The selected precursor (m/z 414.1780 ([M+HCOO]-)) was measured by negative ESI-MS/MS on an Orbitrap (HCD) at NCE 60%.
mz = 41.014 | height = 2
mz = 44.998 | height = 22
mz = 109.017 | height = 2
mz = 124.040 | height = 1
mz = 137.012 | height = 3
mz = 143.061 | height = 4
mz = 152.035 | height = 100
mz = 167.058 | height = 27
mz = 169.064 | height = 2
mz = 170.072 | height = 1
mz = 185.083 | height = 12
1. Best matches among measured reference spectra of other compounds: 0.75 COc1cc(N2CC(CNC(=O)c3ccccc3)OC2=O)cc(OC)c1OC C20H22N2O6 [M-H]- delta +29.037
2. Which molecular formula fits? C19H23N5O3
3. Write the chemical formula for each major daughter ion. 185.083 C10H9N4-; 143.061 C9H7N2-
4. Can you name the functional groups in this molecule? methoxy; aniline nitrogen; benzene ring; pyrimidine
5. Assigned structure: COc1cc(NCc2ccc3nc(N)nc(N)c3c2C)cc(OC)c1OC
6. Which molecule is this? trimetrexate
